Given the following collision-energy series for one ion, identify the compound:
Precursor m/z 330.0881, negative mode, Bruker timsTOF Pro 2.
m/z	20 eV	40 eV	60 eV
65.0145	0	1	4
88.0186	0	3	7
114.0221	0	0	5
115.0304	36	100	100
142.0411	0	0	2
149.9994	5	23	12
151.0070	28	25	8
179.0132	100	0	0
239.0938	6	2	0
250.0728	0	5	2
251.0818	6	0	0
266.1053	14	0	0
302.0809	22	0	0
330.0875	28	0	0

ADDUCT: [M-H]-
FORMULA: C14H14ClN7O
SMILES: Cc1nn(C)c(C)c1NC(=O)c1ccc(-n2cnnn2)cc1Cl
NAME: 2-chloro-4-(1H-1,2,3,4-tetrazol-1-yl)-N-(1,3,5-trimethyl-1H-pyrazol-4-yl)benzamide
